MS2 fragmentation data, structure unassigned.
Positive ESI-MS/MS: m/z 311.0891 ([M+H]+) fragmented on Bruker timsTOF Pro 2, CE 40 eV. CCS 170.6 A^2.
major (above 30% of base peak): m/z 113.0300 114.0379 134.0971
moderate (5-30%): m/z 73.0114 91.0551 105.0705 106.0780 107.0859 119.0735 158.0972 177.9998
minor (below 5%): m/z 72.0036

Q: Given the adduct [M+H]+, what is the neutral mass? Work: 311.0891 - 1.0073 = 310.0818 Da.
Entry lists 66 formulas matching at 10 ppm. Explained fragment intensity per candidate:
C9H13F3N6OS -1.7 ppm, 100%
C12H12F2N6S +1.9 ppm, 100%
C14H18N2O2S2 +2.8 ppm, 100%
No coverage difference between C14H18N2O2S2 and C12H12F2N6S was observed; formula = C14H18N2O2S2 (+2.8 ppm, RDBE 7).
Subformula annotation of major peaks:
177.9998 C5H8NO2S2+, loss of C9H11N
134.0971 C9H12N+, loss of C5H7NO2S2
119.0735 C8H9N+, loss of C6H10NO2S2
114.0379 C5H8NS+, loss of C9H11NO2S
113.0300 C5H7NS+, loss of C9H12NO2S
107.0859 C8H11+, loss of C6H8N2O2S2
106.0780 C8H10+, loss of C6H9N2O2S2
105.0705 C8H9+, loss of C6H10N2O2S2
91.0551 C7H7+, loss of C7H12N2O2S2
Fragment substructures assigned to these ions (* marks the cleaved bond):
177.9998 *S(=O)(=O)c1sc(C)nc1C
134.0971 *N(C)c1cc(C)cc(C)c1
114.0379 *c1sc(C)nc1C
113.0300 *c1sc(C)nc1C
The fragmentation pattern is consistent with Cc1cc(C)cc(N(C)S(=O)(=O)c2sc(C)nc2C)c1, formula C14H18N2O2S2.
